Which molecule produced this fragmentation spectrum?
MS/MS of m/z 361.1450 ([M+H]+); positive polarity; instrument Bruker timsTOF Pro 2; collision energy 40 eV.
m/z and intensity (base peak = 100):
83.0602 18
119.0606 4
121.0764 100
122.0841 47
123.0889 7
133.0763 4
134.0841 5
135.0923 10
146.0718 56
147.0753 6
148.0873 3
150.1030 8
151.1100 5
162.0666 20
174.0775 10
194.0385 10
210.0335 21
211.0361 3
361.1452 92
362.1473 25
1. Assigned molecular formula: C16H20N6O2S
2. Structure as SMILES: Cc1nn(C)c2ncc(S(=O)(=O)NCC3CCn4ccnc4C3)cc12
